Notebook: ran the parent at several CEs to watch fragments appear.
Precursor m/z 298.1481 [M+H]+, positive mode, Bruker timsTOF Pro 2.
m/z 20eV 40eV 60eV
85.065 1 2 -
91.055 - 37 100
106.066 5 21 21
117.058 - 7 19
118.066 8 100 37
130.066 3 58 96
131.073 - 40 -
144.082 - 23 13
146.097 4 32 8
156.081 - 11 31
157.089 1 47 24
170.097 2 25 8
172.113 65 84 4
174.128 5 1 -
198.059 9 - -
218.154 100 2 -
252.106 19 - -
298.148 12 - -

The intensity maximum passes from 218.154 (C14H20NO+) at low energy to 91.055 (C7H7+) at high energy.
FORMULA: C15H23NO3S
SMILES: CCOC1CC(CNc2ccccc2CS(C)(=O)=O)C1
